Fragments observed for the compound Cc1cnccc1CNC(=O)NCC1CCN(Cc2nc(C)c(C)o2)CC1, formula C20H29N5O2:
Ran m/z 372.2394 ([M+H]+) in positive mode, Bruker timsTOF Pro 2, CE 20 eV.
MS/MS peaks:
abundant (> 30 %): 250.1550 [C13H20N3O2+]
less abundant (5–30 %): 372.2400 [C20H30N5O2+], 275.1875 [C15H23N4O+], 123.0918 [C7H11N2+]
low abundance (≤ 5 %): 141.1026 [C7H13N2O+], 224.1762 [C12H22N3O+]
CCS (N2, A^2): 184.7
